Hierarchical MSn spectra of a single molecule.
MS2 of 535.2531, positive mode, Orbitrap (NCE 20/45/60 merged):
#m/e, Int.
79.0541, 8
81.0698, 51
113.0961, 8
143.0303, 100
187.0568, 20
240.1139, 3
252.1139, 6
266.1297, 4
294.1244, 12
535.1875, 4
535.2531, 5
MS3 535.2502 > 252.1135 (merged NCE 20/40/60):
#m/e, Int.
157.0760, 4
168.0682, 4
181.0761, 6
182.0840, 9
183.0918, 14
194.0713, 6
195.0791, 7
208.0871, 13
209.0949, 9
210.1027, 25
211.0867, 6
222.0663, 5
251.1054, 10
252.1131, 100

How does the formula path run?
C30H33F2N4O3+ -(C15H19F2NO2)-> C15H14N3O+
So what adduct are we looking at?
[M+H]+
So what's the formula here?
C30H32F2N4O3
Best-matching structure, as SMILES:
COC1CCC(n2c(C3CCCC(=O)N3c3ccc(F)c(F)c3)nc3cc(-c4c(C)noc4C)ccc32)CC1
Give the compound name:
Inobrodib
